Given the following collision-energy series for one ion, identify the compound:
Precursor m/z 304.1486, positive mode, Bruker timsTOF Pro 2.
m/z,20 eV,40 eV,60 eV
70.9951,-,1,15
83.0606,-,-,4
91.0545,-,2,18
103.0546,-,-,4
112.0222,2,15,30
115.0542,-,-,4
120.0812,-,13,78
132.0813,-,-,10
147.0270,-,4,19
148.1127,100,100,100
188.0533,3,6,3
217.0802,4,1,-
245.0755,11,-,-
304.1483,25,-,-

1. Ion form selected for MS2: [M+H]+
2. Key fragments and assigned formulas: 245.0755 C13H13N2OS+; 148.1127 C10H14N+; 120.0812 C8H10N+; 112.0222 C5H6NS+; 91.0545 C7H7+
3. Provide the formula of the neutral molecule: C16H21N3OS
4. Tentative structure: CCN(C)C(C(=O)NCc1csc(C)n1)c1ccccc1
